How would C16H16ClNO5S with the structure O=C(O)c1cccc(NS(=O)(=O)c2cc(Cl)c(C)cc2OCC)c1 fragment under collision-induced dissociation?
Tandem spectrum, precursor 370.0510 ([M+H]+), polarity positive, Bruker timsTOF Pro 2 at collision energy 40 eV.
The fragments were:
mz <- c(136.0404, 120.0450, 108.0439, 152.0383, 124.0400, 152.0314, 188.9786, 80.0518, 92.0496, 153.0376, 80.0500, 160.9836, 142.0202, 92.0522, 108.0412, 109.0427, 92.0456, 137.0367, 171.0520)
intensity <- c(100, 61, 59, 41, 33, 26, 22, 18, 17, 14, 10, 10, 10, 8, 8, 8, 8, 7, 7)
ion <- c("C7H6NO2+", "C7H6NO+", "C6H6NO+", NA, NA, NA, "C7H6ClO2S+", NA, "C6H6N+", "C8H9OS+", NA, "C6H6ClOS+", NA, NA, NA, NA, NA, NA, NA)
CCS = 190.8
